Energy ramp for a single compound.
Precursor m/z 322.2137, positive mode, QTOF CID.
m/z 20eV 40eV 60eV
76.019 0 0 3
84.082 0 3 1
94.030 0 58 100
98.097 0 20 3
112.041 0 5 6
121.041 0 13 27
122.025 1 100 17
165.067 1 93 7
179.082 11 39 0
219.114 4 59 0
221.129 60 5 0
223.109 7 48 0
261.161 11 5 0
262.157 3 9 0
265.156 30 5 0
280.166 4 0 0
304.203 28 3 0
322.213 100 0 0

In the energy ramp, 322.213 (C17H28N3O3+) starts as the base peak and 94.030 (C5H4NO+) ends as it.
1. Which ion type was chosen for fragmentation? [M+H]+
2. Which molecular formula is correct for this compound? C17H27N3O3
3. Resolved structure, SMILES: CC(C)Oc1ccc(C(=O)N2CC(C)N(CCO)C(C)C2)nc1
